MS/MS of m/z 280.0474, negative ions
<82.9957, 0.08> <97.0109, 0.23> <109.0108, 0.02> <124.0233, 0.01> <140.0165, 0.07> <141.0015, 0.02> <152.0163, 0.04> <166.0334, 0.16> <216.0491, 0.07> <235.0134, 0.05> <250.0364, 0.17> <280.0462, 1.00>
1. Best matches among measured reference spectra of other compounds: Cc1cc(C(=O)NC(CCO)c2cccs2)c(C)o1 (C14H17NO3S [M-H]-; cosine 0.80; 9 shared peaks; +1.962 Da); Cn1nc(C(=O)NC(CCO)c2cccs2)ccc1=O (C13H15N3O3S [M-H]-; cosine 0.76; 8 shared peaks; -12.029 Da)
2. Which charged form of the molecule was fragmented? [M-H]-
3. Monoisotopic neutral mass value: 281.0544
4. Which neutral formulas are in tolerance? C11H9F2N5S (0.0 ppm), C13H15NO2S2 (+0.9 ppm), C8H10F3N5OS (-4.1 ppm), C8H15F4NOS2 (+5.5 ppm), C12H12ClN3O3 (-7.3 ppm); 38 CHNOPSFCl formulas within 10 ppm
5. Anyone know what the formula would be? C13H15NO2S2
6. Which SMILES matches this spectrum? Cc1cscc1C(=O)NC(CCO)c1cccs1
7. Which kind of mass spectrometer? Bruker timsTOF Pro 2
8. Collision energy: stepped 20/40/60 eV
9. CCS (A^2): 175.8
